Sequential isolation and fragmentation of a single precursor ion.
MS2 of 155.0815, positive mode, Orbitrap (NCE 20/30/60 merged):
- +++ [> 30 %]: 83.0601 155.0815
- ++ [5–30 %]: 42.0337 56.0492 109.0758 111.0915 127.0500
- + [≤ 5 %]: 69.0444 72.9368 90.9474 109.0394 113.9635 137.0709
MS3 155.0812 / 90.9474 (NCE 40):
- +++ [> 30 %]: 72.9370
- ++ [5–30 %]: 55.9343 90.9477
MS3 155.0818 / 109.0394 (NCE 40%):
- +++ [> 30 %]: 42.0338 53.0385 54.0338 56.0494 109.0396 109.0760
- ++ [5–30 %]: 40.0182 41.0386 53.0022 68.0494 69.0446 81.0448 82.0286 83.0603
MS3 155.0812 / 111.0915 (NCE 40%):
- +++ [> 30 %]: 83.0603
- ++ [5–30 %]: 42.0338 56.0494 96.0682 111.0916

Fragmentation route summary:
C7H11N2O2+, minus C2H6O gives C5H5N2O+
C7H11N2O2+, minus CO2 gives C6H11N2+
What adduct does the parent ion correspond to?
[M+H]+
Molecular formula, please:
C7H10N2O2
Connectivity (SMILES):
CCn1ncc(C(=O)O)c1C
